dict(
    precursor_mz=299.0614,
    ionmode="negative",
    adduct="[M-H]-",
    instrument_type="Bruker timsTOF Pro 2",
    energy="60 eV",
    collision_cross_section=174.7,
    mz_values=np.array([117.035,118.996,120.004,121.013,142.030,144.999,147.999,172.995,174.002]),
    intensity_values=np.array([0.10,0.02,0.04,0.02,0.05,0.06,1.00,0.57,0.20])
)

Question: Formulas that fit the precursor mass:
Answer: C8H18Cl2N6S (-1.3 ppm), C14H12N4O2S (+1.9 ppm), C9H16O11 (-1.9 ppm), C12H14FN2O4P (+3.8 ppm); 54 CHNOPSFCl formulas within 10 ppm
Question: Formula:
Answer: C14H12N4O2S
Question: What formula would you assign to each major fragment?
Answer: 174.002 C9H4NOS-, 147.999 C6H2N3S-, 144.999 C8H3NS-
Question: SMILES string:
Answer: Cn1cc(-c2nc(-c3ccc(O)c(C(N)=O)c3)cs2)cn1
